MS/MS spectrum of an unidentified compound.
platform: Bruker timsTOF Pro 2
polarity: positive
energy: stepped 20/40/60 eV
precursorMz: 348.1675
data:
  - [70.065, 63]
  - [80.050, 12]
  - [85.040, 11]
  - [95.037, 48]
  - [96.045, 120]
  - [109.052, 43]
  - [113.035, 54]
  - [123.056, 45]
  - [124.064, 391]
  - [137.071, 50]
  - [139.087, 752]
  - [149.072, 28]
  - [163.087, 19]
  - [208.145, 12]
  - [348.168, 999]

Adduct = [M+H]+
Neutral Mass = 347.1594
Precursor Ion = C16H22N5O4+
Fragments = 139.087 C7H11N2O+; 96.045 C5H6NO+; 70.065 C4H8N+
Diagnostic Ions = 70.065 = pyrrolinium (proline/pyrrolidine immonium)
Formula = C16H21N5O4
Rdbe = 9
Groups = amide, imide, urea, pyridine, pyrrolidine
Smiles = CN(C)c1ncccc1OC1CCN(C(=O)CN2CC(=O)NC2=O)C1
